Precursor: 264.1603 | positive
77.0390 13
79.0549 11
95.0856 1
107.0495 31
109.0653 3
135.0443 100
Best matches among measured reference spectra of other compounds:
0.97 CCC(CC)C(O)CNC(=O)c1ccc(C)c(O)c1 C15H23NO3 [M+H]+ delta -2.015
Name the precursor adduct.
[M+H]+
Monoisotopic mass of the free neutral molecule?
263.1521
Give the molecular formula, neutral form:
C15H21NO3
Elemental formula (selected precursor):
C15H22NO3+
Formula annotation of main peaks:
135.0443 C8H7O2+; 107.0495 C7H7O+; 77.0390 C6H5+
Which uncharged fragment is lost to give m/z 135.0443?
C7H15NO
What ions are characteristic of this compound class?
77.0390 = phenyl
Ring/double-bond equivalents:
6
Which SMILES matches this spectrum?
C1CCOC(CCNC(=O)c2ccc(C)c(O)c2)C1
Which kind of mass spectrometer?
Bruker timsTOF Pro 2
Which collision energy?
40 eV
Collision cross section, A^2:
162.9
